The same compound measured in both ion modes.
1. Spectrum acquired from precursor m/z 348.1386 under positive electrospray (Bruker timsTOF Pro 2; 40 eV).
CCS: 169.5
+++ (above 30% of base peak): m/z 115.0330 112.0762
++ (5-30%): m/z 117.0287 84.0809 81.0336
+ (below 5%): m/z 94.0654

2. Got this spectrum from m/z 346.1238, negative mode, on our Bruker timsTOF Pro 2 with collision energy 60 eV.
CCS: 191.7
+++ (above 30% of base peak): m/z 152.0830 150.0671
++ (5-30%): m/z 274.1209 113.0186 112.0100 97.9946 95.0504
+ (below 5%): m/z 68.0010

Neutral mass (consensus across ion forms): 347.1313 from 348.1386 as [M+H]+, 347.1311 from 346.1238 as [M-H]-
FORMULA	C17H21N3O3S
FRAGMENTS	from the [M+H]+ precursor, 115.0330 C4H7N2S+; 112.0762 C6H10NO+; 84.0809 C5H10N+; 81.0336 C5H5O+
SMILES	Cc1csc(NC(=O)C2CCN(C(=O)CCc3ccco3)CC2)n1
NAME	1-[3-(furan-2-yl)propanoyl]-N-(4-methyl-1,3-thiazol-2-yl)piperidine-4-carboxamide
